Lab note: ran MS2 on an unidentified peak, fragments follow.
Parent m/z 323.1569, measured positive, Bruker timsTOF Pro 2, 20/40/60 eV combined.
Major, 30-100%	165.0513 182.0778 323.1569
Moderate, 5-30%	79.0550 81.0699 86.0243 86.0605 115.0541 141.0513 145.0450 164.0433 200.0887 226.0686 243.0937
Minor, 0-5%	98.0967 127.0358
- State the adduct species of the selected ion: [M+H]+
- Identify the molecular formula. C17H20F2N2O2
- Tentative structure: O=C(NC1CC=CCC1)N1CC(O)CC1c1ccc(F)c(F)c1
- Exam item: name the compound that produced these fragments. N-(cyclohex-3-en-1-yl)-2-(3,4-difluorophenyl)-4-hydroxypyrrolidine-1-carboxamide
